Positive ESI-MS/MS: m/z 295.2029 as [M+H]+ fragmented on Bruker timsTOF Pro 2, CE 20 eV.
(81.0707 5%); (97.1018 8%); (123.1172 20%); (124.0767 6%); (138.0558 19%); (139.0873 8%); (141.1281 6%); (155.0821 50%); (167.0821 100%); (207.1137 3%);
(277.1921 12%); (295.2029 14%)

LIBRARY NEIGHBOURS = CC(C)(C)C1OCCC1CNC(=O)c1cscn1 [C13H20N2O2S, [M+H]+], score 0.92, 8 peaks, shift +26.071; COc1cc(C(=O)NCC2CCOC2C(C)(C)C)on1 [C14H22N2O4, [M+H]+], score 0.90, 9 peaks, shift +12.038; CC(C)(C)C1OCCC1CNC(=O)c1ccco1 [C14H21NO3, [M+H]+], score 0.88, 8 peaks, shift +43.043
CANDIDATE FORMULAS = C14H31O4P (-1.3 ppm), C15H31ClO3 (-1.9 ppm), C16H26N2O3 (+4.4 ppm), C13H30N2O3S (-7.1 ppm), C9H23FN8O2 (+9.6 ppm); 14 CHNOPSFCl formulas within 10 ppm
FORMULA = C16H26N2O3
PRECURSOR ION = C16H27N2O3+
FRAGMENTS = 167.0821 C8H11N2O2+; 155.0821 C7H11N2O2+; 123.1172 C9H15+
SMILES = C1COC(C(C)(C)C)C1CNC(=O)c1cc(C(C)C)on1
